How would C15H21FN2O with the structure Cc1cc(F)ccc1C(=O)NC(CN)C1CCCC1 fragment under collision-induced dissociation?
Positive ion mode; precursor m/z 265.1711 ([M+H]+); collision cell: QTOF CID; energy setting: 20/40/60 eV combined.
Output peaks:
strong (>30%): 109.046 [C7H6F+] 137.041 [C8H6FO+] 248.146 [C15H19FNO+]
medium (5-30%): 83.030 154.067 [C8H9FNO+] 265.172 [C15H22FN2O+]
weak (<5%): 95.086 [C7H11+] 112.113 [C7H14N+]
Collision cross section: 167.0
